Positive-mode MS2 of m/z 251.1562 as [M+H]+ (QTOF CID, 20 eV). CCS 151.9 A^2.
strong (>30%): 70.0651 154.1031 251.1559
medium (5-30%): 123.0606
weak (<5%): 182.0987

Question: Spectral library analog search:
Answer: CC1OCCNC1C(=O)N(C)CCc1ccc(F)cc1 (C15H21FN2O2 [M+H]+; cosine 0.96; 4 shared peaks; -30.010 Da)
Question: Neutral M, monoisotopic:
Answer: 250.1481
Question: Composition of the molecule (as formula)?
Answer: C14H19FN2O
Question: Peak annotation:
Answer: 182.0987 C10H13FNO+; 154.1031 C9H13FN+; 123.0606 C8H8F+; 70.0651 C4H8N+
Question: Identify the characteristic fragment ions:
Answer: 70.0651 = pyrrolinium (proline/pyrrolidine immonium)
Question: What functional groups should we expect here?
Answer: amide; secondary amine; benzene ring; pyrrolidine; aryl fluoride
Question: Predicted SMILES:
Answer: CN(CCc1ccccc1F)C(=O)C1CCCN1
